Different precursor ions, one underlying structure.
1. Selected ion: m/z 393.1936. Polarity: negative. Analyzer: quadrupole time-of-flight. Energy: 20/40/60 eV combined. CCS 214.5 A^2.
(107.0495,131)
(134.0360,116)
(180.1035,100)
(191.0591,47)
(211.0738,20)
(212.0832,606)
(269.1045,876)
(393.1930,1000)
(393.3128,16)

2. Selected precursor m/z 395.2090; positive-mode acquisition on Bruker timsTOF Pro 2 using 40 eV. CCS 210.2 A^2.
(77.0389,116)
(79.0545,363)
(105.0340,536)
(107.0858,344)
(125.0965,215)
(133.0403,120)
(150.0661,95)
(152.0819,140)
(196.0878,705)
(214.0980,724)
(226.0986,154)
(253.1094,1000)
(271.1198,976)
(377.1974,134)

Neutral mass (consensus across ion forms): 394.2009 from 393.1936 as [M-H]-; 394.2017 from 395.2090 as [M+H]+
Which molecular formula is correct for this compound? C22H26N4O3
Dominant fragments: from the [M+H]+ precursor, 271.1198 C14H15N4O2+, 253.1094 C14H13N4O+, 214.0980 C12H12N3O+, 196.0878 C12H10N3+, 105.0340 C7H5O+
Structure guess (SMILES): O=C(CCC1CCCC1)NCC(=O)Nc1ccc(NC(=O)c2ccccc2)nc1
Name: N-{5-[2-(3-cyclopentylpropanamido)acetamido]pyridin-2-yl}benzamide
